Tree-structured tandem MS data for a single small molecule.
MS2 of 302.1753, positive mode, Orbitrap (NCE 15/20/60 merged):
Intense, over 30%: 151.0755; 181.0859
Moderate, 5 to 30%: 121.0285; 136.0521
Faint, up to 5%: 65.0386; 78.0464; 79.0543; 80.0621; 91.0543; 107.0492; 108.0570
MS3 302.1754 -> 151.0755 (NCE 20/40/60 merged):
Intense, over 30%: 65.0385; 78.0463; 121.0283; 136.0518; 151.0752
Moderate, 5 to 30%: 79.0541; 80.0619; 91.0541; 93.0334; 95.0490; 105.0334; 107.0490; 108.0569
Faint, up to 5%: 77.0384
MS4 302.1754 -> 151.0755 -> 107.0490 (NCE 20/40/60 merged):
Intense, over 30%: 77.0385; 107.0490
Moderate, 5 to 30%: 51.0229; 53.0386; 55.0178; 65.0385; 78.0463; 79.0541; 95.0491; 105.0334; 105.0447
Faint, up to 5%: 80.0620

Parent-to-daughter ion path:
C18H24NO3+ -(C9H13NO)-> C9H11O2+ -(C2H4O)-> C7H7O+
Precursor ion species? [M+H]+. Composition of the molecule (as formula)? C18H23NO3. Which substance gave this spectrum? 1-phenyl-N-(2,4,5-trimethoxybenzyl)ethanamine. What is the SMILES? COc1cc(OC)c(OC)cc1CNC(C)c1ccccc1.
